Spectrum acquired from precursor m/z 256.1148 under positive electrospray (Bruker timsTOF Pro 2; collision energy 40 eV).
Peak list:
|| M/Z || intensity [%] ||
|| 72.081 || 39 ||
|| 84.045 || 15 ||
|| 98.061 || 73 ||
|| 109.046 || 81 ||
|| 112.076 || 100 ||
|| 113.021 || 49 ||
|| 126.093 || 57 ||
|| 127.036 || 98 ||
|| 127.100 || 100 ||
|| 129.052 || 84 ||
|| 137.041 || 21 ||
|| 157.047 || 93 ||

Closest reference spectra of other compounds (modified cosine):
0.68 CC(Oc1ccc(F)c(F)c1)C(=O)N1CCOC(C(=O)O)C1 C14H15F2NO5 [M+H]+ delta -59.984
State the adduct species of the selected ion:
[M+H]+
Neutral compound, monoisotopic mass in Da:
255.1071
What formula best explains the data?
C13H15F2NO2
Peak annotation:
127.100 C7H13NO+, 127.036 C7H5F2+, 112.076 C6H10NO+
Groups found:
amide; benzene ring; aryl fluoride
Deduced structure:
CC(Oc1ccc(F)c(F)c1)C(=O)NCC1CC1
